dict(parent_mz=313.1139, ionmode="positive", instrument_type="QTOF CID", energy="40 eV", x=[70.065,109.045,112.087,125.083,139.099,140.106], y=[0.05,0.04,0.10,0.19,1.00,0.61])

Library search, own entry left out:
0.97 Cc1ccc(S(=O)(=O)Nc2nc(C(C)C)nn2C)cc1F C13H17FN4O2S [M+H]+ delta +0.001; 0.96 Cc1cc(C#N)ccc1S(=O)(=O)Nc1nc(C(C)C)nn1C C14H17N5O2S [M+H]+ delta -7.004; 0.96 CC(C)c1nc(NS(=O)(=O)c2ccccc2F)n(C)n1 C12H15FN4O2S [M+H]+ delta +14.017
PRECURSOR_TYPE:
[M+H]+
What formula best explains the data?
C13H17FN4O2S
Parent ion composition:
C13H18FN4O2S+
Fragmentation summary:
112.087 C5H10N3+, 109.045 C7H6F+
Diagnostic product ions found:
109.045 = fluorobenzyl
RDB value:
7
Name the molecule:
4-fluoro-3-methyl-N-[1-methyl-3-(propan-2-yl)-1H-1,2,4-triazol-5-yl]benzene-1-sulfonamide
Molecular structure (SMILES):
Cc1cc(S(=O)(=O)Nc2nc(C(C)C)nn2C)ccc1F
